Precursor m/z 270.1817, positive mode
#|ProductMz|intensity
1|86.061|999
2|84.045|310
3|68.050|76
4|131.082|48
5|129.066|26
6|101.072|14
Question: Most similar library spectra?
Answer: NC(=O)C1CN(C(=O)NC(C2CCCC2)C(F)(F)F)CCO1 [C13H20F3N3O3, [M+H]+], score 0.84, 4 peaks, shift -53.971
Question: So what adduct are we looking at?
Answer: [M+H]+
Question: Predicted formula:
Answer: C13H23N3O3
Question: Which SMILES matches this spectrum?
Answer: CC(C)(C)N1CC(NC(=O)C2CC(O)CN2)CC1=O
Question: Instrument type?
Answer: Bruker timsTOF Pro 2
Question: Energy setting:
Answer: 40 eV
Question: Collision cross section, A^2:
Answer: 164.3
